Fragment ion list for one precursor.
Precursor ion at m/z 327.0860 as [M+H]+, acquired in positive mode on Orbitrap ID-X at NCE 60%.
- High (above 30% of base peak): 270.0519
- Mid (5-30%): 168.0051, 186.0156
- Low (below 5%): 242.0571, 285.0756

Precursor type [M+H]+; M(neutral) = 327.0860 - 1.0073 = 326.0787 Da.
Even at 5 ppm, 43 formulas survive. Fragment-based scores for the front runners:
C16H16F2O3S -0.3 ppm, 100%
C7H18F3N4O3PS -0.6 ppm, 100%
C18H14O6 -1.0 ppm, 100%
C14H10F4N4O -1.1 ppm, 98%
Tied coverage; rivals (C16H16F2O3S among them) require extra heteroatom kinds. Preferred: C18H14O6, -1.0 ppm, RDBE 12.
Assign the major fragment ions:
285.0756 C16H13O5+, loss of ketene (C2H2O)
270.0519 C15H10O5+, loss of C3H5O
Substructure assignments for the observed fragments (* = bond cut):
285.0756 *Oc1cc(O)c2c(=O)cc(-c3ccccc3)oc2c1OC
270.0519 *Oc1cc(O)c2c(=O)cc(-c3ccccc3)oc2c1O*
Assign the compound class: Phenylpropanoids and polyketides / Flavonoids
Structure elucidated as COc1c(OC(C)=O)cc(O)c2c(=O)cc(-c3ccccc3)oc12; its formula is C18H14O6.
